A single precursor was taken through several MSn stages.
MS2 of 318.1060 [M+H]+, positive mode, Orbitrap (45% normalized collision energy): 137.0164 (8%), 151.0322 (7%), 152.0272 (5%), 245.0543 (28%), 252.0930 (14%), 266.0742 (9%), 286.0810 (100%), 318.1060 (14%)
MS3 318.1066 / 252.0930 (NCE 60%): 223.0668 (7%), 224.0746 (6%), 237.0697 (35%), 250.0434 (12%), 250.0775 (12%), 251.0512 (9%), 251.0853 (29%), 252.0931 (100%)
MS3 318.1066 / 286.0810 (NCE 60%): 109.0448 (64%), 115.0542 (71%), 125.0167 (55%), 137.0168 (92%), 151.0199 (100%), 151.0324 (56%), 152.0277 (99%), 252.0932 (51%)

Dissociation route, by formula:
C16H17FN3OS+, minus CH4O gives C15H13FN3S+
What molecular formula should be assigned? C16H16FN3OS
SMILES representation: CC(CNc1nc2cnccc2s1)(OC)c1ccccc1F
